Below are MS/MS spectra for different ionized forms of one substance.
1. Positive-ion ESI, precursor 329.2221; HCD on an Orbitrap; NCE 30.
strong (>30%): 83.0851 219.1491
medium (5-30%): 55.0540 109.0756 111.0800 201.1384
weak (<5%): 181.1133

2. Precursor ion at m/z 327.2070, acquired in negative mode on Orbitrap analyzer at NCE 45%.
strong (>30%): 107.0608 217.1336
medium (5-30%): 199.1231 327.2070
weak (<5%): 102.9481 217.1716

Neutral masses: 328.2148 from 329.2221 as [M+H]+; 328.2143 from 327.2070 as [M-H]-.
Molecular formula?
C20H28N2O2
Formula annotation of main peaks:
from the [M-H]- precursor, 217.1336 C13H17N2O-; 199.1231 C13H15N2-; 107.0608 C6H7N2-
Deduced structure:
O=C(Nc1ccccc1NC(=O)C1CCCCC1)C1CCCCC1
